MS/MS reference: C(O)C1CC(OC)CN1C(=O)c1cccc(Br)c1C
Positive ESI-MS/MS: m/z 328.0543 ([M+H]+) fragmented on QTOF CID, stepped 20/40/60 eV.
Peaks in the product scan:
328.055 32 C14H19BrNO3+
196.960 100 C8H6BrO+
168.965 62 C7H6Br+
114.092 10 C6H12NO+
90.047 17 C7H6+
89.039 7 C7H5+
Ion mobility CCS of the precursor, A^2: 162.2
